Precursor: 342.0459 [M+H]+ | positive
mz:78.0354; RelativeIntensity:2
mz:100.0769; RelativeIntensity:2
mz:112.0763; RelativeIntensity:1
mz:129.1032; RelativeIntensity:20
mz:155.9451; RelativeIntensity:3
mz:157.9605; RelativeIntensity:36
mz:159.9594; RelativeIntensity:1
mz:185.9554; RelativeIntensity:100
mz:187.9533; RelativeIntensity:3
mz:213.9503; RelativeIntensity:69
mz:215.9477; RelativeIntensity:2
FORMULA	C13H16BrN3O3
SMILES	O=C(Cn1cc(Br)ccc1=O)N1CCOC2CNCC21
INSTRUMENT	Bruker timsTOF Pro 2
COLLISION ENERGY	40 eV
CCS	166.1
